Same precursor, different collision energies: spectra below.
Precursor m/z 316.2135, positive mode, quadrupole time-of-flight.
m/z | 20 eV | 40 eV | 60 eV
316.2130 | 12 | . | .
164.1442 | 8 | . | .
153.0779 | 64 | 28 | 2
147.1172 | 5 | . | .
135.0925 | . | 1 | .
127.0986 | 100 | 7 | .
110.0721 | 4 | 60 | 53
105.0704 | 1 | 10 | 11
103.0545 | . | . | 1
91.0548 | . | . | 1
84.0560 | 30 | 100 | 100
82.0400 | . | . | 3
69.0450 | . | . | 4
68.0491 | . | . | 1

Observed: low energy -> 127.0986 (C5H11N4+) base peak; high energy -> 84.0560 (C3H6N3+) base peak.
Which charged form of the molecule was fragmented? [M+H]+. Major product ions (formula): 153.0779 C6H9N4O+; 127.0986 C5H11N4+; 110.0721 C5H8N3+; 84.0560 C3H6N3+. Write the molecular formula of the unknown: C17H25N5O. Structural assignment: Cc1ccccc1C(C)(C)CNC(=O)NC(C)c1nncn1C.
